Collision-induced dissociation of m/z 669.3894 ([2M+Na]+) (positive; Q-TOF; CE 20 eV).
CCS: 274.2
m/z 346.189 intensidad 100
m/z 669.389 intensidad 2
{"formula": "C20H25N3O", "fragments": "346.189 C20H25N3NaO+"}
